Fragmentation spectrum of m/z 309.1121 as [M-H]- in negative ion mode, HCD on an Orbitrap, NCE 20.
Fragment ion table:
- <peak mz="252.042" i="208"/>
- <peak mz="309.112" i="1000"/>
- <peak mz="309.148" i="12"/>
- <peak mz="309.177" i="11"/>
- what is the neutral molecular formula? C19H18O4
- Which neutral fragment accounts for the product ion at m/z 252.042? C4H9
- In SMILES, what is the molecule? CCCCOc1ccc(-c2cc3ccc(O)cc3oc2=O)cc1
- Record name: 3-(4-butoxyphenyl)-7-hydroxychromen-2-one
